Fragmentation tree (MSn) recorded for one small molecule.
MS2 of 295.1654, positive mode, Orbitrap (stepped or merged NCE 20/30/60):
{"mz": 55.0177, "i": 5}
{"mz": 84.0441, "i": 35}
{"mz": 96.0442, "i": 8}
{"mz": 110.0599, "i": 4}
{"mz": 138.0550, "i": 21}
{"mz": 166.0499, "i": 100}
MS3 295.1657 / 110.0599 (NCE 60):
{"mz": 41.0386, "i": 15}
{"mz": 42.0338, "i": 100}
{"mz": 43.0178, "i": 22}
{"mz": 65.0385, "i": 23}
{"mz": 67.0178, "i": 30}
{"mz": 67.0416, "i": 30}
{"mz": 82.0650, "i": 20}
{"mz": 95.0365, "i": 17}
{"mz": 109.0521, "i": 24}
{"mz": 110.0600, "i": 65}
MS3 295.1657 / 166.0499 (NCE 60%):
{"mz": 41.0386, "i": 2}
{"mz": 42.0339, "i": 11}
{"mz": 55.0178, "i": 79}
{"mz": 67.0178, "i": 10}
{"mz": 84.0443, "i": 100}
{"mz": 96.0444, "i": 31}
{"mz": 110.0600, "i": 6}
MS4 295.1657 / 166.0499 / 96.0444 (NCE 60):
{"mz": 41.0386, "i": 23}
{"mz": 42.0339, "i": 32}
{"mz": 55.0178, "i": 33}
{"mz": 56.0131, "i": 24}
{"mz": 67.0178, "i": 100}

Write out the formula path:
C15H23N2O4+, minus C9H15NO3 gives C6H8NO+
C15H23N2O4+, minus C7H15NO gives C8H8NO3+, minus C3H2O2 gives C5H6NO+
{"adduct": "[M+H]+", "formula": "C15H22N2O4", "smiles": "CCC1(NC(=O)Cn2c(C)cc(O)cc2=O)CCOCC1"}
